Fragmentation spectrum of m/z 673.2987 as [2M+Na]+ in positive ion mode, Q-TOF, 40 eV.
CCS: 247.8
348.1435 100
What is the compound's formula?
C17H19N5O2
What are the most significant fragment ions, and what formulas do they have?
348.1435 C17H19N5NaO2+
